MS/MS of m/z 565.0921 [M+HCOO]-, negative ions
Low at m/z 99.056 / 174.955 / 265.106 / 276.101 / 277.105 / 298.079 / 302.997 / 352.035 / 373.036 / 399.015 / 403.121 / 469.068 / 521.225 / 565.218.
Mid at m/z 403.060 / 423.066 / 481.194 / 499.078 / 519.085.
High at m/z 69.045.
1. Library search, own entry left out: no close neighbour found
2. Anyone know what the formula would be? C21H18ClF5N4O4
3. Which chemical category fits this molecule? Anilides
4. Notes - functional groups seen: amide, alcohol, benzene ring, trifluoromethyl, aryl fluoride, aryl chloride
5. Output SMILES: CCn1c(CO)nn(-c2cc(OC(C)C(F)(F)F)c(C(=O)Nc3c(F)cccc3Cl)cc2F)c1=O
6. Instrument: Orbitrap ID-X
7. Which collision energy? NCE 30%
